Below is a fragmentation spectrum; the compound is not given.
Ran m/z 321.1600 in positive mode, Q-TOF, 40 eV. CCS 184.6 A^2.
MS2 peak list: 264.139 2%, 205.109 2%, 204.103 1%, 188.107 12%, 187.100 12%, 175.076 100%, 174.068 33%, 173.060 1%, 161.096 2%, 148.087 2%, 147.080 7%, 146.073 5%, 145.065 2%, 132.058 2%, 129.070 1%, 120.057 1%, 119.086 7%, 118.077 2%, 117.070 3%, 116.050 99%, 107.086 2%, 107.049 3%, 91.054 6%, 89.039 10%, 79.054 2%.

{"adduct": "[M+H]+", "formula": "C20H20N2O2", "smiles": "CN(Cc1ccc(C#N)cc1)C(=O)c1cc2c(cc1O)CCCC2", "name": "N-[(4-cyanophenyl)methyl]-3-hydroxy-N-methyl-5,6,7,8-tetrahydronaphthalene-2-carboxamide"}
